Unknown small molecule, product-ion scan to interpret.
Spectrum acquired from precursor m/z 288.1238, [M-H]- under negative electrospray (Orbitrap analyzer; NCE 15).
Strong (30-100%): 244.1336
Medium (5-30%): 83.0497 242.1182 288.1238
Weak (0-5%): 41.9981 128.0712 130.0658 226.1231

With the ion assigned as [M-H]-, the free molecule has mass 288.1238 + 1.0073 = 289.1311.
13 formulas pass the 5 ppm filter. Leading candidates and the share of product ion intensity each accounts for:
C16H19NO4 -1.1 ppm, 100%
C7H21FN5O4P -1.5 ppm, 100%
C11H20ClN5O2 +1.8 ppm, 96%
C10H20N5O3P +2.4 ppm, 100%
C9H19N7O2S -3.5 ppm, 97%
Parsimony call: C16H19NO4 (-1.1 ppm, RDBE 8) beats C10H20N5O3P, which covers the fragments equally but needs more heteroatom kinds.
MS2 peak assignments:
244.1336 C15H18NO2-, loss of carbon dioxide (CO2)
242.1182 C15H16NO2-, loss of formic acid (or H2O + CO) (CH2O2)
226.1231 C15H16NO-, loss of CH2O3
83.0497 C5H7O-, loss of C11H11NO3
41.9981 CNO-, loss of C15H18O3; cyanate
These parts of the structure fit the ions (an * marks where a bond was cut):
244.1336 *C1(NC(=O)C2CCCCO2)CCc2ccccc21
242.1182 *C1(NC(=O)C2CCCCO2)CCc2ccccc21
83.0497 *C1CCCCO1
Taken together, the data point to 1-(oxane-2-amido)-2,3-dihydro-1H-indene-1-carboxylic acid (C16H19NO4; O=C(NC1(C(=O)O)CCc2ccccc21)C1CCCCO1).
